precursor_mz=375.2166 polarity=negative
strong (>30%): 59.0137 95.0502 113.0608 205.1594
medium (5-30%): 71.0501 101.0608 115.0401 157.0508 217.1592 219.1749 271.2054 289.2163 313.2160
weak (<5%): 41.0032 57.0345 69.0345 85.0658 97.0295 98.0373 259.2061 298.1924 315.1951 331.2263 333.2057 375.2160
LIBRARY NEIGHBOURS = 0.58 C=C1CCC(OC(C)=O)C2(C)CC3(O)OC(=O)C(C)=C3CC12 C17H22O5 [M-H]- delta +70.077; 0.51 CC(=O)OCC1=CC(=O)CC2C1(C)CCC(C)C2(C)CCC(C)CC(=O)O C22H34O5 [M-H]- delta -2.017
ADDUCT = [M-H]-
CANDIDATE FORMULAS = C15H29FN6O4 (+1.2 ppm), C12H30F2N6O5 (-1.9 ppm), C20H34F2O2S (-2.3 ppm), C22H32O5 (-2.9 ppm), C18H28N6O3 (+4.2 ppm); 18 CHNOPSFCl formulas within 5 ppm
FORMULA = C22H32O5
DIAGNOSTIC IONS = 59.0137 = acetate or sugar cross-ring ion
NP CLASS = Terpenoids > Diterpenoids
SMILES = CC(=O)OCC(=CC(=O)O)CCC1C(C)=CC(=O)C2C(C)(C)CCCC12C
NAME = 16-Acetoxy-6-oxo-7,13-labdadien-15-oic acid
REPORTED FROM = Acritopappus confertus
INSTRUMENT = Orbitrap ID-X
COLLISION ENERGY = NCE 30%
